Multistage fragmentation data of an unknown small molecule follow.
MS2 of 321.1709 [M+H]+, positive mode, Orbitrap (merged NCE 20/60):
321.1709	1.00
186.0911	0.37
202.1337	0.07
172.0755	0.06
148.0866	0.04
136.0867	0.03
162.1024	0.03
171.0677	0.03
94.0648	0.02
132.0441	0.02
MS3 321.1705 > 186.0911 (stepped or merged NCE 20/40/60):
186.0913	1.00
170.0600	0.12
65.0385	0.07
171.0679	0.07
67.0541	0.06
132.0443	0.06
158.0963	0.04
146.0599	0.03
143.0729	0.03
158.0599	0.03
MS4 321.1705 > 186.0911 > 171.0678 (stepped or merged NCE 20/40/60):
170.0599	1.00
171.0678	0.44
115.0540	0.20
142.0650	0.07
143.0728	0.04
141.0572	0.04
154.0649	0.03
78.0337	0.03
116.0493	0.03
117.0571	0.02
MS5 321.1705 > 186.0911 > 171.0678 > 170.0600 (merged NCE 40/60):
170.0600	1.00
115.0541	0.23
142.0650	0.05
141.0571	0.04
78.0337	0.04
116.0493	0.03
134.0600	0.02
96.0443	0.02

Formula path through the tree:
C19H21N4O+ -(C7H9N3)-> C12H12NO+ -(CH3)-> C11H9NO+ -(H)-> C11H8NO+
formula	C19H20N4O
smiles	c1ccc2oc(C3CCCN(c4ccnc(C5CC5)n4)C3)nc2c1
name	2-[1-(2-Cyclopropylpyrimidin-4-yl)piperidin-3-yl]-1,3-benzoxazole
